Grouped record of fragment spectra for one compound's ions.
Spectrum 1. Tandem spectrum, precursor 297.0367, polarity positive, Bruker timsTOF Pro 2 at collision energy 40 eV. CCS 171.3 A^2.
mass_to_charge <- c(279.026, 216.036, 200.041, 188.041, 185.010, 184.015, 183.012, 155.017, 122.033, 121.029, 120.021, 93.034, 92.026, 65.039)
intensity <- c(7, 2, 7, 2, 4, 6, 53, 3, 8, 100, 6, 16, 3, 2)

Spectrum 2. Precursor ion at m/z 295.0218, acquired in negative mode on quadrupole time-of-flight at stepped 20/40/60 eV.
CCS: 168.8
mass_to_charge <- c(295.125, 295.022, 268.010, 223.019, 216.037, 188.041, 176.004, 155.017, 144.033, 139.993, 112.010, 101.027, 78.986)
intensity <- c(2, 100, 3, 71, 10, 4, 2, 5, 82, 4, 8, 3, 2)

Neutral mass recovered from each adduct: 296.0294 from 297.0367 as [M+H]+, 296.0291 from 295.0218 as [M-H]-.
1. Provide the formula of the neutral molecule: C12H12N2O3S2
2. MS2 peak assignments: from the [M-H]- precursor, 216.037 C11H8N2OS-; 188.041 C10H8N2S-; 155.017 C7H7O2S-; 139.993 C6H4O2S-; 112.010 C4H4N2S-
3. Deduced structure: s1c(C)cnc1NC(=O)c1ccc(S(C)(=O)=O)cc1
